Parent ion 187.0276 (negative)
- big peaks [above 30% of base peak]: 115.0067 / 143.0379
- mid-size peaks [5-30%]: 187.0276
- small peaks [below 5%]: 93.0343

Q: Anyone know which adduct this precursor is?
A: [M-H]-
Q: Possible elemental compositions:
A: C6H9N2O3P (-1.1 ppm), C5H5FN4O3 (+1.6 ppm), C7H9ClN2O2 (-2.0 ppm)
Q: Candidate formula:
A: C7H9ClN2O2
Q: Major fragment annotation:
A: 143.0379 C6H8ClN2-; 115.0067 C4H4ClN2-
Q: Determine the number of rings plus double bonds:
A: 4
Q: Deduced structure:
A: Cc1c(Cl)cnn1C(C)C(=O)O
Q: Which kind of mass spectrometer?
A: Orbitrap ID-X
Q: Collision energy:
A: NCE 20
